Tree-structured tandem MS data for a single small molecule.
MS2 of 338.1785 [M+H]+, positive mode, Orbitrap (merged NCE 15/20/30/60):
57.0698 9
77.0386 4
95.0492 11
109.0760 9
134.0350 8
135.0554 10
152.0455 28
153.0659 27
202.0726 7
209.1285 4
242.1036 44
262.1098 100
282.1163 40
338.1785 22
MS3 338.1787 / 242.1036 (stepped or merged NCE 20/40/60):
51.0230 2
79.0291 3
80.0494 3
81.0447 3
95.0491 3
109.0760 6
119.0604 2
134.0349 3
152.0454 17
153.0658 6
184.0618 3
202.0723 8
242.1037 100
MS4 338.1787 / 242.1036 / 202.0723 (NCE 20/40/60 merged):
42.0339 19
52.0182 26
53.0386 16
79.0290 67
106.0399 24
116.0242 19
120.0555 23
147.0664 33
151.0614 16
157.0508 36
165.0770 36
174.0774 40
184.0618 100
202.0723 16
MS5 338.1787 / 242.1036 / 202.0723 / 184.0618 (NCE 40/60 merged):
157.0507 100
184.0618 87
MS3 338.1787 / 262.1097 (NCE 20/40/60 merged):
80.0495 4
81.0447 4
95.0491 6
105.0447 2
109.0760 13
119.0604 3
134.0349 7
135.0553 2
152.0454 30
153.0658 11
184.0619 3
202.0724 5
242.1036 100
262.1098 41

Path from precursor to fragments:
C16H22F2N5O+, minus C4H10F2 gives C12H12N5O+, minus C3H4 gives C9H8N5O+, minus H2O gives C9H6N5+
C16H22F2N5O+, minus C4H9F gives C12H13FN5O+
Question: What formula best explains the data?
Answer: C16H21F2N5O
Question: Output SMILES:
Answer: Cc1[nH]nc(C(F)F)c1NC(=O)c1cc(C2CC2)n(C(C)(C)C)n1
